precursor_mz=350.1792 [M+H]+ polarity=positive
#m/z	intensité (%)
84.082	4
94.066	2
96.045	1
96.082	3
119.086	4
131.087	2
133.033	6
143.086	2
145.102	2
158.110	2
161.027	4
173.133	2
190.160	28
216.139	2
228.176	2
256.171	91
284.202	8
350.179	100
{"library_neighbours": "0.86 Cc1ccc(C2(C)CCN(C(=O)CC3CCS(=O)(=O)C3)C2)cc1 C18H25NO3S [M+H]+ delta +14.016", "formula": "C19H27NO3S", "fragments": "284.202 C19H26NO+, 256.171 C17H22NO+, 190.160 C13H20N+, 161.027 C6H9O3S+, 133.033 C5H9O2S+, 119.086 C9H11+, 84.082 C5H10N+", "smiles": "Cc1cc(C)cc(C2CCN(C(=O)CC3CCS(=O)(=O)C3)CC2)c1", "instrument": "Bruker timsTOF Pro 2", "collision_energy": "stepped 20/40/60 eV", "ccs": "191.4"}
